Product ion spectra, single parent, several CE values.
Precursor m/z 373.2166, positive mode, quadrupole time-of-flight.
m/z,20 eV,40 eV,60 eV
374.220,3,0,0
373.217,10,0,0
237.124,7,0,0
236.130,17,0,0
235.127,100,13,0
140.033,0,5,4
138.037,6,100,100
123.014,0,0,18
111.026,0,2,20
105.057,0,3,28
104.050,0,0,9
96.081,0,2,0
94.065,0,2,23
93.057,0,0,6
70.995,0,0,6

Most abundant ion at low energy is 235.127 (C13H19N2S+); at high energy it is 138.037 (C7H8NS+).
Which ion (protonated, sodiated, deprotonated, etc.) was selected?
[M+H]+
Formula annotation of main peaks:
235.127 C13H19N2S+; 138.037 C7H8NS+; 123.014 C6H5NS+; 94.065 C6H8N+
Predicted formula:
C19H28N6S
SMILES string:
CN(Cc1nccc(N)n1)C1CCCN(Cc2cnc(C3CC3)s2)CC1
